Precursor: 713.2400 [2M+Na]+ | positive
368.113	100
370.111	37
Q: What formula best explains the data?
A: C18H20ClN3O2
Q: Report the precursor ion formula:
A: C36H40Cl2N6NaO4+
Q: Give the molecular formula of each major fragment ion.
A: 368.113 C18H20ClN3NaO2+
Q: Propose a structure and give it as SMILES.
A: O=C(CCCc1nc(C2CC2)no1)N1CCC1c1ccc(Cl)cc1
Q: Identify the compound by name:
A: 1-[2-(4-chlorophenyl)azetidin-1-yl]-4-(3-cyclopropyl-1,2,4-oxadiazol-5-yl)butan-1-one
Q: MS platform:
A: Bruker timsTOF Pro 2
Q: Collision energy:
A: stepped 20/40/60 eV
Q: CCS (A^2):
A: 247.1
